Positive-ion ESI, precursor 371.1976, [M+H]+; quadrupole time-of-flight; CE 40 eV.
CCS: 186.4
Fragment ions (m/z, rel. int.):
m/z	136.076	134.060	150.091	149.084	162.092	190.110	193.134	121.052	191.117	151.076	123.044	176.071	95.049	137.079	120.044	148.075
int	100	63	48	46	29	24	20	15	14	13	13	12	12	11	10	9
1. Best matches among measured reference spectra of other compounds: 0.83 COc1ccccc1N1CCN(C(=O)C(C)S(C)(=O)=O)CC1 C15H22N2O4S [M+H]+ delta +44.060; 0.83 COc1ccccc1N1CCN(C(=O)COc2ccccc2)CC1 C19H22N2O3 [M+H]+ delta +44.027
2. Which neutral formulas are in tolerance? C21H26N2O4 (+2.9 ppm), C12H31N6O3PS (-3.4 ppm), C13H31ClN6O2S (-3.9 ppm), C16H32FO6P (-4.7 ppm), C18H30N2O4S (-6.2 ppm); 60 CHNOPSFCl formulas within 10 ppm
3. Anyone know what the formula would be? C21H26N2O4
4. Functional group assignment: amide, methoxy, aniline nitrogen, benzene ring, piperazine
5. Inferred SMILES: CCOc1ccccc1OCC(=O)N1CCN(c2ccccc2OC)CC1
